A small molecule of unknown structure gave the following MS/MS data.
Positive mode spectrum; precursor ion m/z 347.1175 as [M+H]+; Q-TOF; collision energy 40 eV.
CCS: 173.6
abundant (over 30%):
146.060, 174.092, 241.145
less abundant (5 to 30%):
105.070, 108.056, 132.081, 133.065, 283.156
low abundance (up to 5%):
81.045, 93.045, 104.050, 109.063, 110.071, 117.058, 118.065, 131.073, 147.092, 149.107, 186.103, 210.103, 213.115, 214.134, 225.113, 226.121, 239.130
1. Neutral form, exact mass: 346.1100
2. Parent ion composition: C16H19N4O3S+
3. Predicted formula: C16H18N4O3S
4. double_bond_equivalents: 10
5. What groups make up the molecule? amide, aniline nitrogen, sulfonamide, benzene ring
6. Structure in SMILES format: O=S(=O)(c1ccc2c(c1)N(C(C)=O)CCC2)N(C)c1cccnn1
